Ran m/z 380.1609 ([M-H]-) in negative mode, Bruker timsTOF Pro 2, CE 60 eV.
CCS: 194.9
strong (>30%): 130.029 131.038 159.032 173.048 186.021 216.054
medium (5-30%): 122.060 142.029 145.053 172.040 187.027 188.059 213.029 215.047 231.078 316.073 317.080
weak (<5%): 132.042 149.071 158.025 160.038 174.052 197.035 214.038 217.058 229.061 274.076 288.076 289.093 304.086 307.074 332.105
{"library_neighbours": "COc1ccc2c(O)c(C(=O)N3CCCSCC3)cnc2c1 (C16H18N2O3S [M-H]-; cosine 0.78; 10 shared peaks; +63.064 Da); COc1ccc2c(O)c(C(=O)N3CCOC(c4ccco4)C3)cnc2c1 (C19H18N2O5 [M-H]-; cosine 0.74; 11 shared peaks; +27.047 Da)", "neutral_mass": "381.1689", "formula": "C21H23N3O4", "precursor_ion": "C21H22N3O4-", "fragments": "215.047 C11H7N2O3-; 188.059 C10H8N2O2-; 186.021 C10H4NO3-; 173.048 C10H7NO2-; 159.032 C9H5NO2-; 142.029 C9H4NO-; 131.038 C8H5NO-; 130.029 C8H4NO-", "name": "4-hydroxy-7-methoxy-N-[(4-methoxy-3,5-dimethylpyridin-2-yl)methyl]-N-methylquinoline-3-carboxamide", "smiles": "COc1ccc2c(O)c(C(=O)N(C)Cc3ncc(C)c(OC)c3C)cnc2c1"}
